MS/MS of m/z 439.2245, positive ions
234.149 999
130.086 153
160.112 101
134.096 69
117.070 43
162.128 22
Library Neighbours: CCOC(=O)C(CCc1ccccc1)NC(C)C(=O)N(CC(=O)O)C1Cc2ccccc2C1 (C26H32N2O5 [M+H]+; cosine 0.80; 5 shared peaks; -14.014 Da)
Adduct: [M+H]+
Formula: C25H30N2O5
Smiles: CCOC(=O)C(CCc1ccccc1)NC(C)C(=O)N1Cc2ccccc2CC1C(=O)O
Name: quinapril
Instrument: Orbitrap ID-X
Collision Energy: NCE 30
